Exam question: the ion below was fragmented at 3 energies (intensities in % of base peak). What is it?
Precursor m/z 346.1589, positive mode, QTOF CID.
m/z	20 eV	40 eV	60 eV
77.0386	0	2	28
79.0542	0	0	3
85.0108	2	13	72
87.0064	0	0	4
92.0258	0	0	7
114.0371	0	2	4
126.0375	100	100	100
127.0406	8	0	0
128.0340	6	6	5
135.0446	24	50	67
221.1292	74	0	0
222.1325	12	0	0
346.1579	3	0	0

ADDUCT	[M+H]+
FRAGMENTS	221.1292 C12H17N2O2+; 135.0446 C8H7O2+; 126.0375 C6H8NS+; 77.0386 C6H5+
FORMULA	C18H23N3O2S
SMILES	COc1ccccc1C(=O)N1CCN(Cc2sc(C)nc2C)CC1
